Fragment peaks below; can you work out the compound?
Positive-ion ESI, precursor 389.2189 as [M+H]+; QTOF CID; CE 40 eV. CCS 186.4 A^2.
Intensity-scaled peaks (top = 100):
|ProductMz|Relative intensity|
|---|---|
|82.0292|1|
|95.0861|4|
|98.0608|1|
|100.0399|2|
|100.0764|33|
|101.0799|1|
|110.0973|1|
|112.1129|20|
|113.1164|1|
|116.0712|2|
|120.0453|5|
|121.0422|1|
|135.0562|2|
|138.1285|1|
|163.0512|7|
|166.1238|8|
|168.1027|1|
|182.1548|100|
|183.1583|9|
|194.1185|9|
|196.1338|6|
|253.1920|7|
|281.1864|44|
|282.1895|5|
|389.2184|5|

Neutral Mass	388.2111
Precursor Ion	C20H29N4O4+
Formula	C20H28N4O4
Smiles	O=C(CCc1nc(-c2ccco2)no1)N1CCC(CCN2CCOCC2)CC1
Name	3-[3-(furan-2-yl)-1,2,4-oxadiazol-5-yl]-1-{4-[2-(morpholin-4-yl)ethyl]piperidin-1-yl}propan-1-one
